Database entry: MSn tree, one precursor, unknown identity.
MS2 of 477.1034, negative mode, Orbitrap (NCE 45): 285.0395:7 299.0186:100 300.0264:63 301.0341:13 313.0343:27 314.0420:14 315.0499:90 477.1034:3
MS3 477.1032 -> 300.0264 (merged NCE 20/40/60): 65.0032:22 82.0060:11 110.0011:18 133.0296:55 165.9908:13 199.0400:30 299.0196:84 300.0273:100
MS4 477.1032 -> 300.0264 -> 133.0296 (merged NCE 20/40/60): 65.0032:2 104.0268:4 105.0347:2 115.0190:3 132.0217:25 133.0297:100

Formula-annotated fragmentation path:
C22H21O12- -(C7H13O5)-> C15H8O7-
What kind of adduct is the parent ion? [M-H]-. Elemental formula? C22H22O12. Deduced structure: COc1c(OC2OC(CO)C(O)C(O)C2O)cc2oc(-c3ccc(O)c(O)c3)cc(=O)c2c1O. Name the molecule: Nepitrin. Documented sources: Salvia rosmarinus, Pentanema britannicum, Salvia officinalis and 5 more.
